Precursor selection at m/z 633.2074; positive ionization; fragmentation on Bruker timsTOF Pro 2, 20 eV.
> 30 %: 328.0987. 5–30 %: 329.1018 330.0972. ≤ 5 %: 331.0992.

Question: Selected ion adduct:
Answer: [2M+Na]+
Question: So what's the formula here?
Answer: C16H19NO3S
Question: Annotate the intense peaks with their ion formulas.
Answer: 328.0987 C16H19NNaO3S+
